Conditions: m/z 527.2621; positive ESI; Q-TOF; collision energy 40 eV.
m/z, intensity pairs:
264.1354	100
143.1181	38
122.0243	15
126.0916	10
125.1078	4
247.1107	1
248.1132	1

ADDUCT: [2M+H]+
FORMULA: C13H17N3O3
NAME: 2-[1-(6-hydroxypyridine-3-carbonyl)piperidin-4-yl]acetamide
SMILES: NC(=O)CC1CCN(C(=O)c2ccc(O)nc2)CC1
